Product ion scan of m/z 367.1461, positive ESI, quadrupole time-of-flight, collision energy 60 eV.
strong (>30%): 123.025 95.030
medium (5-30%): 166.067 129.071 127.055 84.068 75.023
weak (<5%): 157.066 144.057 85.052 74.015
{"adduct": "[M+H]+", "neutral_mass": "366.1380", "formula": "C21H19FN2O3", "groups": "amide; benzene ring; aryl fluoride", "smiles": "O=C(COc1ccc2ccccc2c1)NCCNC(=O)c1ccc(F)cc1", "name": "N-{2-[(4-fluorophenyl)formamido]ethyl}-2-(naphthalen-2-yloxy)acetamide"}
